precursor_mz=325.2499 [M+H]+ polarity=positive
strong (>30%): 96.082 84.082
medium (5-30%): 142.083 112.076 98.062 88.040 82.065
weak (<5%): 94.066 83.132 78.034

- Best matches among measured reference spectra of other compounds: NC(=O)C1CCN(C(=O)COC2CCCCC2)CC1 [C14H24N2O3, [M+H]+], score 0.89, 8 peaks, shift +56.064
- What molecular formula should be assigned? C18H32N2O3
- Identify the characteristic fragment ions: 84.082 = tetrahydropyridinium (piperidine type)
- SMILES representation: CC1CCC(C(C)C)C(OCC(=O)N2CCC(C(N)=O)CC2)C1
- Record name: 1-(2-{[5-methyl-2-(propan-2-yl)cyclohexyl]oxy}acetyl)piperidine-4-carboxamide
- Instrument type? Bruker timsTOF Pro 2
- Collision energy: 60 eV
